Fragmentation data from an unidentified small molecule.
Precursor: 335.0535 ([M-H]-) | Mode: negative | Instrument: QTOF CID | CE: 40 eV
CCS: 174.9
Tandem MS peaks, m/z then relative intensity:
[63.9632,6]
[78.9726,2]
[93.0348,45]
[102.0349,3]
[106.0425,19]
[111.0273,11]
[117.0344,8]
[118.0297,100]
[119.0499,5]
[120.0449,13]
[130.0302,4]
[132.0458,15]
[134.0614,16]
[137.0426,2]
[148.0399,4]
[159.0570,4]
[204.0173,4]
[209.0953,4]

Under [M-H]-, neutral M equals 335.0535 + 1.0073 = 336.0608 Da.
113 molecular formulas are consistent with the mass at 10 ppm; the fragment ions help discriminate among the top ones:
C15H16N2O3S2 +1.6 ppm, 100%
C12H17FN2O4S2 -1.8 ppm, 100%
C10H11F3N6O2S -2.5 ppm, 100%
Tied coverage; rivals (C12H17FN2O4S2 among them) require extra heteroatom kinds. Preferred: C15H16N2O3S2, +1.6 ppm, RDBE 9.
Formulas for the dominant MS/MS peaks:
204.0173 C7H10NO2S2-, loss of C8H5NO
134.0614 C8H8NO-, loss of C7H7NO2S2
132.0458 C8H6NO-, loss of C7H9NO2S2
130.0302 C8H4NO-, loss of C7H11NO2S2
120.0449 C7H6NO-, loss of C8H9NO2S2
118.0297 C7H4NO-, loss of C8H11NO2S2
117.0344 C8H5O-, loss of C7H10N2O2S2
111.0273 C6H7S-, loss of C9H8N2O3S
63.9632 O2S-, loss of C15H15N2OS
Q: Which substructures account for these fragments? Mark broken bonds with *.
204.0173 *S(=O)(=O)NCc1sccc1CC
134.0614 *Cc1noc2ccccc12
132.0458 *Cc1noc2ccccc12
130.0302 *Cc1noc2ccccc12
Assigned: 1-(1,2-benzoxazol-3-yl)-N-[(3-ethylthiophen-2-yl)methyl]methanesulfonamide / C15H16N2O3S2 / CCc1ccsc1CNS(=O)(=O)Cc1noc2ccccc12
